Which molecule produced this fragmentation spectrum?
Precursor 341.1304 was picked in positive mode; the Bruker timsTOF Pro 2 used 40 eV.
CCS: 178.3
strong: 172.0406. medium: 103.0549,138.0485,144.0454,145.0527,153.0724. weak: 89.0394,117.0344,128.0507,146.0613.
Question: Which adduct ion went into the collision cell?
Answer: [M+H]+
Question: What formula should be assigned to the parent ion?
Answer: C19H18FN2O3+
Question: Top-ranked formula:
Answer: C19H17FN2O3
Question: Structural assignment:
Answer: COc1cc(CCNC(=O)c2c[nH]c(=O)c3ccccc23)ccc1F
